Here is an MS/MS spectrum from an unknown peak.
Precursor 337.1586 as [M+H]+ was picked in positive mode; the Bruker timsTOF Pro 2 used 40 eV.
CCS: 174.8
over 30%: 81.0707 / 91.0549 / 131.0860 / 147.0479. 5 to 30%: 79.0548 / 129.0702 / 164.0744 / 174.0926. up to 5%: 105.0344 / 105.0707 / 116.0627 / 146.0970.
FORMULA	C17H24N2O3S
GROUPS	urea, benzene ring
SMILES	O=C(NCC1CCS(=O)(=O)CC1)NCC1CC1c1ccccc1
